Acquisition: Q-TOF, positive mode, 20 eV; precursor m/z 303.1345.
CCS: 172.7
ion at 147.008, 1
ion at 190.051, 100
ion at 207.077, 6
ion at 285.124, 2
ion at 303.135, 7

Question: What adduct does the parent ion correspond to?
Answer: [M+H]+
Question: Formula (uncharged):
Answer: C16H18N2O4
Question: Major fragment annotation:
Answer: 207.077 C10H11N2O3+, 190.051 C10H8NO3+
Question: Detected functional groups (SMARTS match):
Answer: amide, lactam, alcohol, benzene ring, piperidine
Question: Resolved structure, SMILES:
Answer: O=C1NCCOc2ccc(C(=O)N3CCC4(O)CC4C3)cc21
